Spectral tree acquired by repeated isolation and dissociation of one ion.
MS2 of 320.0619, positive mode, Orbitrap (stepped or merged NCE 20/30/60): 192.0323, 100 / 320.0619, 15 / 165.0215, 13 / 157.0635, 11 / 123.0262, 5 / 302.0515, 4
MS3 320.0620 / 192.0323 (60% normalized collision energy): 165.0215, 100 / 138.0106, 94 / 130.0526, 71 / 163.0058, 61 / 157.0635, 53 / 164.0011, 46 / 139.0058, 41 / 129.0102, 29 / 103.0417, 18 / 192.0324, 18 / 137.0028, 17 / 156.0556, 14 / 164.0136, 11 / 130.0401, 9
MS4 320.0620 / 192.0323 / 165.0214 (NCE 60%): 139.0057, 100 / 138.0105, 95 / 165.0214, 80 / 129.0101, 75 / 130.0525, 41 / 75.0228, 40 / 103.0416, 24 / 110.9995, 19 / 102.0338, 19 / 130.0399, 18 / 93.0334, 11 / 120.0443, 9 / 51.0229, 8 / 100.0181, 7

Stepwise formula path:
C15H15ClN3OS+, minus C6H8OS gives C9H7ClN3+, minus CHN gives C8H6ClN2+
Adduct	[M+H]+
Formula	C15H14ClN3OS
Smiles	C(O)(CCNc1ncnc2ccc(Cl)cc12)c1ccsc1
